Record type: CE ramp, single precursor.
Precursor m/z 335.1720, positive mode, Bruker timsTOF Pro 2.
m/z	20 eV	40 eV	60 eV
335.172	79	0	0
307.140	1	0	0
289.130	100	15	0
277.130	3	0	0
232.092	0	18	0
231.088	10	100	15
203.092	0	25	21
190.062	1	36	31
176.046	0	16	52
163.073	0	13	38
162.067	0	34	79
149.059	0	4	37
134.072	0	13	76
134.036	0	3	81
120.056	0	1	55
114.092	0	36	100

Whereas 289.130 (C14H17N4O3+) is the most intense fragment under gentle conditions, 114.092 (C6H12NO+) prevails under harsh ones.
ADDUCT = [M+H]+
FORMULA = C16H22N4O4
SMILES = CC1COCCN1Cc1cc(=O)n2nc(C)c(C(=O)OCC)c2[nH]1
